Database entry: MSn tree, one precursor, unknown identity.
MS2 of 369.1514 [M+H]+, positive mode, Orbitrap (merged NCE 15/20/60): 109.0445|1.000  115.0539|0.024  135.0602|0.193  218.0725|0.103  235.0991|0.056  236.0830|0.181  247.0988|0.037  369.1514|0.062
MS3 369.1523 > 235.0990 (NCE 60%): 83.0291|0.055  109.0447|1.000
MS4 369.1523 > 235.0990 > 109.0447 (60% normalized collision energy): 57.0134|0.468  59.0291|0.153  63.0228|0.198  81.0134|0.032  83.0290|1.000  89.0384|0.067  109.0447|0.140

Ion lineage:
C20H19F2N4O+ -(C9H7F)-> C11H12FN4O+ -(C4H6N4O)-> C7H6F+
- From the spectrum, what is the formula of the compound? C20H18F2N4O
- Inferred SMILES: Cc1c(C(=O)NC2CC2c2cccc(F)c2)nnn1Cc1ccc(F)cc1
